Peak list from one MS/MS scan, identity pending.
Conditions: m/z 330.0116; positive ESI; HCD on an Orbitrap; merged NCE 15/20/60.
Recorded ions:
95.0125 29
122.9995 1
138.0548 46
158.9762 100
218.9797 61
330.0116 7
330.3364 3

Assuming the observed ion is [M+H]+, M is 330.0116 - 1.0073 = 329.0043 Da.
5 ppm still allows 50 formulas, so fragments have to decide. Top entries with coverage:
C14H13Cl2NO2S -0.2 ppm, 100%
C13H13ClNO3PS +0.3 ppm, 100%
C8H10F2N3O5PS -1.1 ppm, 100%
C9H10ClF2N3O4S -1.6 ppm, 100%
C10H8FN5O3S2 -2.8 ppm, 100%
The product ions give C14H13Cl2NO2S and C10H8FN5O3S2 the same support; formula: C14H13Cl2NO2S (-0.2 ppm, RDBE 8).
Taking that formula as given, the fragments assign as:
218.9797 C9H9Cl2S+, loss of C5H5NO2
158.9762 C7H5Cl2+, loss of C7H9NO2S
138.0548 C7H8NO2+, loss of C7H6Cl2S
95.0125 C5H3O2+, loss of C9H11Cl2NS
Bond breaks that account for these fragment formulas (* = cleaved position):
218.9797 *CCSCc1c(Cl)cccc1Cl
158.9762 *Cc1c(Cl)cccc1Cl
138.0548 *CCNC(=O)c1ccco1
95.0125 *C(=O)c1ccco1
Our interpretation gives N-{2-[(2,6-dichlorobenzyl)sulfanyl]ethyl}-2-furamide (C14H13Cl2NO2S): O=C(NCCSCc1c(Cl)cccc1Cl)c1ccco1
